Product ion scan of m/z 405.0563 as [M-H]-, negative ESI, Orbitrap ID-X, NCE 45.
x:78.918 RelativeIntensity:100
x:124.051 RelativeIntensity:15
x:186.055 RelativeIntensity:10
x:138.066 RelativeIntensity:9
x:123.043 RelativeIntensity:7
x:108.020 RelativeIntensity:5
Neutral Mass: 406.0641
Formula: C17H19BrN4O3
Diagnostic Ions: 78.918 = bromide
Smiles: COc1ccc(Br)c(C(=O)N2CCC(n3cc(NC(C)=O)cn3)C2)c1
